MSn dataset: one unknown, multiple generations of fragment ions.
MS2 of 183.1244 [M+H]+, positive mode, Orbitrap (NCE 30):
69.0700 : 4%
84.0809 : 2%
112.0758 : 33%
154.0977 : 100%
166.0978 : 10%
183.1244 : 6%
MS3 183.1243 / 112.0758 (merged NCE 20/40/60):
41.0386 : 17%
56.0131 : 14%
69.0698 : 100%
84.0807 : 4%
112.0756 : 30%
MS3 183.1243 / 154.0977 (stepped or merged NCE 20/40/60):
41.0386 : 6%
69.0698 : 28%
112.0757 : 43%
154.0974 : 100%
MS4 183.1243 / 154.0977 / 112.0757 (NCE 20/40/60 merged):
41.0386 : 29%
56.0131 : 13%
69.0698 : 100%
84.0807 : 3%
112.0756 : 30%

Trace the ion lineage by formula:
C8H15N4O+, minus CH3N gives C7H12N3O+, minus CH2N2 gives C6H10NO+
- Molecular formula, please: C8H14N4O
- Structural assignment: C1CCCCN1c1nnc(CN)o1
